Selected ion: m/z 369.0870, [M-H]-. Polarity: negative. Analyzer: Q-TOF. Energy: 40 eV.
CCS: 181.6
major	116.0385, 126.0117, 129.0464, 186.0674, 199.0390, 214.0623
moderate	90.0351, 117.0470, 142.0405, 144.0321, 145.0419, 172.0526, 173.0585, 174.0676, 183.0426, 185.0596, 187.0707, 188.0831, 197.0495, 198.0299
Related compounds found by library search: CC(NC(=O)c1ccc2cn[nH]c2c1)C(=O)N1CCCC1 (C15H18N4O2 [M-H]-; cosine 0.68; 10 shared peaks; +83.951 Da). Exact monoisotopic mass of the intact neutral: 370.0945. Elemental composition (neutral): C17H15ClN6O2. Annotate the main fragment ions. 197.0495 C9H10ClN2O-, 126.0117 C6H5ClN-, 90.0351 C6H4N-. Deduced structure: CN(CC(=O)Nc1ccccc1Cl)C(=O)c1cccc(-n2cnnn2)c1. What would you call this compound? N-(2-chlorophenyl)-2-{N-methyl-1-[3-(1H-1,2,3,4-tetrazol-1-yl)phenyl]formamido}acetamide.
